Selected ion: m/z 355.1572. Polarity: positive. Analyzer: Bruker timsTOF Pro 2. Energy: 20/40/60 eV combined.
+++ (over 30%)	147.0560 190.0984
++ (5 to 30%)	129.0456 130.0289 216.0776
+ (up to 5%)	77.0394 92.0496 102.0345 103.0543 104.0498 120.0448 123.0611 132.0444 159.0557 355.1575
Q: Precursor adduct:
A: [M+H]+
Q: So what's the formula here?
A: C19H19FN4O2
Q: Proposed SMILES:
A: CN(Cc1nc2ccccc2c(=O)[nH]1)C(=O)NCCc1ccc(F)cc1
